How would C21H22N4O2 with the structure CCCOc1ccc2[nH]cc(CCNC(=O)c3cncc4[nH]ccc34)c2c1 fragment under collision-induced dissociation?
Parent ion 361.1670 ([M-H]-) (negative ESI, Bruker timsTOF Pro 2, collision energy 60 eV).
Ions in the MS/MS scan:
tall (30-100%)	172.052 [C9H6N3O-]
medium (5-30%)	115.030 [C7H3N2-] 116.038 [C7H4N2-] 130.054 144.046 [C9H6NO-] 160.052 [C8H6N3O-]
short (0-5%)	129.047 [C8H5N2-] 142.041 [C8H4N3-] 144.057 [C8H6N3-] 157.054
Ion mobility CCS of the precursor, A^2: 188.5
